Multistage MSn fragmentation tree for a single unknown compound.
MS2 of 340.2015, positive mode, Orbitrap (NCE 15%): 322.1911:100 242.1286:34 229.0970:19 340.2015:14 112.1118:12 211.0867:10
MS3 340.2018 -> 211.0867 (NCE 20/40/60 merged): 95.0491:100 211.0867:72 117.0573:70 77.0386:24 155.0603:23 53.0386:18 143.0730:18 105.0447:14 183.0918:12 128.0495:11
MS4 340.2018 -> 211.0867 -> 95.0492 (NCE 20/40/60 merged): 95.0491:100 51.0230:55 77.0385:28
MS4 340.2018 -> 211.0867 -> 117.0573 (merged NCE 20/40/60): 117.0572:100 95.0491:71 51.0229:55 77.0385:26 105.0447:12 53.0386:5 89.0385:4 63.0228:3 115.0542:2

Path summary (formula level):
C20H26N3O2+ -(C7H15NO)-> C13H11N2O+ -(C7H4N2)-> C6H7O+
So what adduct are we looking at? [M+H]+. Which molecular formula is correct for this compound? C20H25N3O2. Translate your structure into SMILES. CN(CC1(O)CCCC1)C(=O)c1nn(-c2ccccc2)c2c1CCC2.
